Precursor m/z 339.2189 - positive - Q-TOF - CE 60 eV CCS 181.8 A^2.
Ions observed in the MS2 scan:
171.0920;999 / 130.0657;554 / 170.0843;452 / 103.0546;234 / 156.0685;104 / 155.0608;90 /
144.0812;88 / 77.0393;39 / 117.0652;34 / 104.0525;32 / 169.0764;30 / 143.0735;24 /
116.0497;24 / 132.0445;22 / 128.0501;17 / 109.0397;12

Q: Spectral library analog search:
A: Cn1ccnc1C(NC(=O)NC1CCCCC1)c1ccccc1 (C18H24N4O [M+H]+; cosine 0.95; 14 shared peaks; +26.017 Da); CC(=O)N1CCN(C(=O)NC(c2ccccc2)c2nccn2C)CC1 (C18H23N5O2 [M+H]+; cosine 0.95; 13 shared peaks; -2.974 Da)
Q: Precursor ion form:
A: [M+H]+
Q: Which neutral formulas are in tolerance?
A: C17H27FN4O2 (-0.5 ppm), C20H26N4O (+2.8 ppm), C17H32F2O2S (+7.4 ppm); 24 CHNOPSFCl formulas within 10 ppm
Q: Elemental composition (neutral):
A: C20H26N4O
Q: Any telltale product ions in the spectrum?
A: 77.0393 = phenyl
Q: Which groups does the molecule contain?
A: urea, benzene ring, imidazole
Q: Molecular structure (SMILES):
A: CC(C1CC1)N(C(=O)NC(c1ccccc1)c1nccn1C)C1CC1
